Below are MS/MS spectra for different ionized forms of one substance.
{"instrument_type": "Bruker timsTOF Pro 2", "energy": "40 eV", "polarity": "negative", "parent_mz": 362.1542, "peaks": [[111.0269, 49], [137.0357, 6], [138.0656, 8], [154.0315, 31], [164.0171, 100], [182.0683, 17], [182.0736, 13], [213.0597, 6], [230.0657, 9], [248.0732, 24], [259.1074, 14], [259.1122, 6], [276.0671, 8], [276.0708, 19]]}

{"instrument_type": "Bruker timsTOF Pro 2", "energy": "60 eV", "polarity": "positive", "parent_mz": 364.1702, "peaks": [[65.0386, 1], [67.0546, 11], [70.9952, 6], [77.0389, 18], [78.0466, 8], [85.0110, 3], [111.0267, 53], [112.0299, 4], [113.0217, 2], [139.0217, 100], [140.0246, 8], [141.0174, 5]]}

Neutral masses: 363.1615 from 362.1542 as [M-H]-, 363.1629 from 364.1702 as [M+H]+.
- Molecular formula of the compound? C18H25N3O3S
- Fragment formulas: from the [M-H]- precursor, 164.0171 C8H6NOS-, 154.0315 C7H8NOS-, 138.0656 C6H8N3O-, 111.0269 C6H7S-
- Proposed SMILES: Cc1cc(C(=O)NC(c2nc(C(C)C)no2)C2CCOCC2)c(C)s1
- Identified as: 2,5-dimethyl-N-[(oxan-4-yl)[3-(propan-2-yl)-1,2,4-oxadiazol-5-yl]methyl]thiophene-3-carboxamide
